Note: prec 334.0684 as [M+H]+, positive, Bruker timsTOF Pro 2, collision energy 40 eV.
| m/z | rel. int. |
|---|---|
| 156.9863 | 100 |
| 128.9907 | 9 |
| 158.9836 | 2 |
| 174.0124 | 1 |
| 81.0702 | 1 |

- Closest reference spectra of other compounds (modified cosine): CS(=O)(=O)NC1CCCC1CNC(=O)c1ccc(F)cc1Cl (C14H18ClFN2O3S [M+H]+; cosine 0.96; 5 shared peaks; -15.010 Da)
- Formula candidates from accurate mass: C7H17ClFN7OS2 (+0.8 ppm), C14H17ClFNO3S (+2.9 ppm), C11H15N3O7S (-5.8 ppm), C10H15F3NO6P (+6.7 ppm), C7H18Cl2N7O2P (-7.6 ppm); 84 CHNOPSFCl formulas within 10 ppm
- what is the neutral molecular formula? C14H17ClFNO3S
- Note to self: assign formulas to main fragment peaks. 128.9907 C6H3ClF+
- SMILES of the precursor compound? O=C(NC1CCCCC1S(C)(=O)=O)c1ccc(F)cc1Cl
